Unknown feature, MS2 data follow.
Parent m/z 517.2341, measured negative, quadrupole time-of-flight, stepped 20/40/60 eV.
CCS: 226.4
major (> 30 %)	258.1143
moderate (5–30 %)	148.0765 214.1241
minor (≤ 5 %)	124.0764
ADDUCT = [2M-H]-
NEUTRAL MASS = 259.1208
PRECURSOR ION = C30H33N2O6-
FRAGMENTS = 258.1143 C15H16NO3-, 214.1241 C14H16NO-, 148.0765 C9H10NO-, 124.0764 C7H10NO-
FORMULA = C15H17NO3
RDBE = 8
GROUPS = carboxylic acid; amide; benzene ring
SMILES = O=C(CC1C=CCC1)NCc1cccc(C(=O)O)c1
NAME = 3-{[2-(cyclopent-2-en-1-yl)acetamido]methyl}benzoic acid
